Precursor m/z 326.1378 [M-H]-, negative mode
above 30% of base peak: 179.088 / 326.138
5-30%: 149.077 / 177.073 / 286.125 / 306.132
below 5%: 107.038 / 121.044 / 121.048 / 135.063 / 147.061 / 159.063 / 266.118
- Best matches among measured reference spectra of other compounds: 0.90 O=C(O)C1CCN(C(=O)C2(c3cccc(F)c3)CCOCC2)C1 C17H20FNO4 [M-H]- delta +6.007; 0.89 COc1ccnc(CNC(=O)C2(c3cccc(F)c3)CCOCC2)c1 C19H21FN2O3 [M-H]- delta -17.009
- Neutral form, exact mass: 327.1446
- Formulas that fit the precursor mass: C17H20F3NO2 (+1.4 ppm), C15H17N7O2 (+2.2 ppm), C13H27FNO3PS (+5.3 ppm), C12H23F2N3O3S (+6.9 ppm), C16H26NO2PS (+8.8 ppm); 43 CHNOPSFCl formulas within 10 ppm
- Which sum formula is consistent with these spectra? C17H20F3NO2
- Which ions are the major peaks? 306.132 C17H18F2NO2-; 286.125 C17H17FNO2-; 179.088 C11H12FO-; 149.077 C10H10F-; 107.038 C6H5NO-
- Neutral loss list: FH (hydrogen fluoride) to 306.132
- Which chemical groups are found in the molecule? amide, benzene ring, aryl fluoride
- 2D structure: O=C(NCC1(c2cccc(F)c2)CCOCC1)C1CC1C(F)F
- Which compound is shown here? (1S,2S)-2-(difluoromethyl)-N-{[4-(3-fluorophenyl)oxan-4-yl]methyl}cyclopropane-1-carboxamide
- Which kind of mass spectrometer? Bruker timsTOF Pro 2
- Energy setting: stepped 20/40/60 eV
- Collision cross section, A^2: 175.8
